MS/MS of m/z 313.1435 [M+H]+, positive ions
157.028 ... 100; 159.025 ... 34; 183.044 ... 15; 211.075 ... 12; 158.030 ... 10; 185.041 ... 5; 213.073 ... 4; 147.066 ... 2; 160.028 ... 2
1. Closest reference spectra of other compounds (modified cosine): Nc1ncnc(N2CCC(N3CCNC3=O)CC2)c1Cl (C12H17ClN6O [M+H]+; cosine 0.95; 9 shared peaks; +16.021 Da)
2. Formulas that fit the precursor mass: C10H14F2N10 (-2.8 ppm), C14H21ClN4O2 (+2.9 ppm), C12H17FN6O3 (+5.1 ppm), C9H21FN6O3S (-5.7 ppm), C17H17FN4O (-7.7 ppm); 40 CHNOPSFCl formulas within 10 ppm
3. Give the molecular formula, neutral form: C14H21ClN4O2
4. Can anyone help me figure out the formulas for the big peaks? 183.044 C7H8ClN4+; 157.028 C5H6ClN4+
5. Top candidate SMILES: C1CCOC1COC1CCN(c2ncnc(N)c2Cl)CC1
6. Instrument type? Bruker timsTOF Pro 2
7. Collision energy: 40 eV
8. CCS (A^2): 165.6
